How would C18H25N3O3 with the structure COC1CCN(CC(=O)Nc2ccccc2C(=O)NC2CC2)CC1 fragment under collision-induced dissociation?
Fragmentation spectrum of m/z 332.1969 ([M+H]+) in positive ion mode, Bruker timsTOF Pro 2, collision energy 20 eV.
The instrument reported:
m/e,I,ion
128.1074,100,C7H14NO+
332.1973,81,C18H26N3O3+
275.1395,57,C15H19N2O3+
243.1134,7,C14H15N2O2+
CCS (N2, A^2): 186.0
